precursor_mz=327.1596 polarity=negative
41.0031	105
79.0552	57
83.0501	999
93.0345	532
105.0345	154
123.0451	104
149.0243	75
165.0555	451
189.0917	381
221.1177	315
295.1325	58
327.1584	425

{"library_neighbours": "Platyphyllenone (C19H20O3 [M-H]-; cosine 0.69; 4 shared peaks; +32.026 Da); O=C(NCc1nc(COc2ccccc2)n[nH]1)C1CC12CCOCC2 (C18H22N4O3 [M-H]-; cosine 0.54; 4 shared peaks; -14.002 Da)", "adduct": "[M-H]-", "formula": "C20H24O4", "fragments": "295.1325 C19H19O3-; 221.1177 C13H17O3-; 189.0917 C12H13O2-; 105.0345 C7H5O-; 93.0345 C6H5O-; 83.0501 C5H7O-; 79.0552 C6H7-; 41.0031 C2HO-", "neutral_losses": "CH4O (methanol) to 295.1325", "class": "Linear diarylheptanoids", "groups": "ketone, phenol, methoxy, benzene ring", "smiles": "COC(CCc1ccc(O)cc1)CC(=O)CCc1ccc(O)cc1", "name": "1,7-Bis(4-hydroxyphenyl)-5-methoxy-3-heptanone", "instrument": "Orbitrap ID-X, MSn scans merged into one pseudo-MS2", "collision_energy": "stepped or merged NCE 20/30/40/60"}
